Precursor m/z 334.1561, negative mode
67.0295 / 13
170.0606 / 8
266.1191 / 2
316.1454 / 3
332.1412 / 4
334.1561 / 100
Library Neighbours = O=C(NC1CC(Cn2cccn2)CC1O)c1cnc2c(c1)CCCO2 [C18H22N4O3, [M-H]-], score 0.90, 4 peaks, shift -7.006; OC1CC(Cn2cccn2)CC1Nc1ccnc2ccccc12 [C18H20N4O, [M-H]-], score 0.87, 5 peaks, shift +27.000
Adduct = [M-H]-
Formula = C20H21N3O2
Groups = amide, alcohol, benzene ring, imidazole
Smiles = O=C(NC1CC(Cn2ccnc2)CC1O)c1ccc2ccccc2c1
Instrument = Orbitrap ID-X
Collision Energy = 20% (normalized)
